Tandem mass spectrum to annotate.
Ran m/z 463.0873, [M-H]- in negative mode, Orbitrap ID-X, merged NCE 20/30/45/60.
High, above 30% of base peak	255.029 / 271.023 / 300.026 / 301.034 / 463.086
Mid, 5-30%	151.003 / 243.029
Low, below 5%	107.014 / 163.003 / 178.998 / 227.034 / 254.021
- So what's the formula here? C21H20O12
- Structural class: Phenylpropanoids and polyketides > Flavonoids > Flavonoid glycosides
- Connectivity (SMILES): O=c1c(OC2OC(CO)C(O)C(O)C2O)c(-c2ccc(O)c(O)c2)oc2cc(O)cc(O)c12
